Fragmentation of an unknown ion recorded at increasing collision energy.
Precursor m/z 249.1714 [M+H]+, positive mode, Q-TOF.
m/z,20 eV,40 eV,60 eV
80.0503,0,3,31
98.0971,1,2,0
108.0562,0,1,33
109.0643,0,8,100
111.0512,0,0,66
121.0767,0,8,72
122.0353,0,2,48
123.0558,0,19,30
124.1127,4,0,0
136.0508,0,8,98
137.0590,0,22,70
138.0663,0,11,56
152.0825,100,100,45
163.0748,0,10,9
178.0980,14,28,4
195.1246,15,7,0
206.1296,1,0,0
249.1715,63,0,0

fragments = 195.1246 C9H15N4O+, 178.0980 C9H12N3O+, 152.0825 C7H10N3O+, 138.0663 C6H8N3O+, 137.0590 C6H7N3O+, 136.0508 C6H6N3O+, 123.0558 C6H7N2O+, 122.0353 C5H4N3O+
formula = C13H20N4O
smiles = COc1ccc(N2CCN(CC3CC3)CC2)nn1
name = 3-[4-(cyclopropylmethyl)piperazin-1-yl]-6-methoxypyridazine
